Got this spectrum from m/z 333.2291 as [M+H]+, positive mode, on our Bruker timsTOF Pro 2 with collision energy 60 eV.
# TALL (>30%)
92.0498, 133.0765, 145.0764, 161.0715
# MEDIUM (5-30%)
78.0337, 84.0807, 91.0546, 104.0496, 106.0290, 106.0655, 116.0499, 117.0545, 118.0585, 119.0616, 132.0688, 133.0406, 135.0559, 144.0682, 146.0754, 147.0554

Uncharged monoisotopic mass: 332.2212. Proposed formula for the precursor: C18H29N4O2+. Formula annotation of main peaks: 161.0715 C9H9N2O+; 145.0764 C9H9N2+; 133.0765 C8H9N2+; 92.0498 C6H6N+; 78.0337 C5H4N+. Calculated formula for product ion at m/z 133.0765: C8H9N2+. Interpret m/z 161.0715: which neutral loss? C9H20N2O. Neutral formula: C18H28N4O2. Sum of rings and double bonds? 7. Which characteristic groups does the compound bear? amide, tertiary amine, aniline nitrogen, pyridine, morpholine, pyrrolidine. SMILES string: CCC(CNC(=O)c1cccnc1N1CCOCC1)N1CCCC1.
